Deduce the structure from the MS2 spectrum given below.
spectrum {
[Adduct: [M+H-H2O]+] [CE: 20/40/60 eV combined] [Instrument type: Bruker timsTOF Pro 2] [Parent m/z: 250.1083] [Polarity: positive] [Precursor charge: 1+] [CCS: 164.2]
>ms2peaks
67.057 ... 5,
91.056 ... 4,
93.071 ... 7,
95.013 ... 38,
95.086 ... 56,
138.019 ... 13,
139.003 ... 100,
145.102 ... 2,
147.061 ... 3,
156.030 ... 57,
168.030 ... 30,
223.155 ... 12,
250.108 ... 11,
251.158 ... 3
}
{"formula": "C13H17NO5", "smiles": "O=C(O)c1ccc(C(=O)NCC2CCCCC2O)o1", "name": "5-{[(2-hydroxycyclohexyl)methyl]carbamoyl}furan-2-carboxylic acid"}
